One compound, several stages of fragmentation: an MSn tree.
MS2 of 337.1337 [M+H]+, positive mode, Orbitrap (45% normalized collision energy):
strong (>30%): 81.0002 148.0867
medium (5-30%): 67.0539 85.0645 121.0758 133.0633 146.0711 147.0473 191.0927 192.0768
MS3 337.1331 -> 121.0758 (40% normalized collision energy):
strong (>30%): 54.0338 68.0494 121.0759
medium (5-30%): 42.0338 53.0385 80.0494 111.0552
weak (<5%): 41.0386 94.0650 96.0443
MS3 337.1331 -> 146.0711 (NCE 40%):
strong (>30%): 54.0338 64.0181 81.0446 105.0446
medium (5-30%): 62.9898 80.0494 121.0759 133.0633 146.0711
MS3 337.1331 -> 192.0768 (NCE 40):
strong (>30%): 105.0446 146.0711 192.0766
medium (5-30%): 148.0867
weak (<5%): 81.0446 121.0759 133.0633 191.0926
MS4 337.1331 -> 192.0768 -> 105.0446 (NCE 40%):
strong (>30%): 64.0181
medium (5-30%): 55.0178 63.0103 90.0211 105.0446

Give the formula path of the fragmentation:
C15H21N4O3S+ -(C7H13NO3S)-> C8H8N3+
1. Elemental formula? C15H20N4O3S
2. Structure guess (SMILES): O=C(NC(C)C1(S(C)(=O)=O)CC1)c1cc(C)nc2cc(C)nn12
